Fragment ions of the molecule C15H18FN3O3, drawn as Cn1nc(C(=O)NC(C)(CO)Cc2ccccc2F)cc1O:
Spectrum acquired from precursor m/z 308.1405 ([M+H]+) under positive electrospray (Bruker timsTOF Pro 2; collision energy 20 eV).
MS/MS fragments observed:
* 109.0456 0.03
* 125.0353 0.97
* 142.0618 1.00
* 149.0762 0.03
* 166.1035 0.07
* 290.1297 0.02
* 308.1411 0.13
